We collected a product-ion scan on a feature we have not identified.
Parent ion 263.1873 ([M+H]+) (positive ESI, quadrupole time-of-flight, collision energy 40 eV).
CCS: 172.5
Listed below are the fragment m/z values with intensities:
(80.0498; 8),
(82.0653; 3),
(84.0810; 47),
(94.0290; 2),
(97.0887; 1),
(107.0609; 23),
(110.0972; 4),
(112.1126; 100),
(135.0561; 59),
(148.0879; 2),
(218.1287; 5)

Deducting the [M+H]+ adduct from the precursor gives 263.1873 - 1.0073 = 262.1800 Da.
7 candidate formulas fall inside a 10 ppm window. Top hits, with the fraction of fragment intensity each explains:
C11H23FN4O2 -1.8 ppm, 61%
C14H22N4O +2.5 ppm, 100%
C7H19FN10 +8.4 ppm, 67%
A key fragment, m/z 135.0561, matches C7H7N2O+ derived from C14H22N4O and has no counterpart in C7H19FN10.
On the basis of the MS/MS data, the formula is C14H22N4O (+2.5 ppm; 6 rings and double bonds).
Key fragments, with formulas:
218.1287 C12H16N3O+, loss of dimethylamine or ethylamine (C2H7N)
135.0561 C7H7N2O+, loss of C7H16N2
112.1126 C7H14N+, loss of C7H9N3O
110.0972 C7H12N+, loss of C7H11N3O
107.0609 C6H7N2+, loss of C8H16N2O
84.0810 C5H10N+, loss of C9H13N3O; tetrahydropyridinium (piperidine type)
80.0498 C5H6N+, loss of C9H17N3O
Hence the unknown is CCN1CCCC(NC(=O)c2cnc(C)nc2C)C1, corresponding to C14H22N4O.
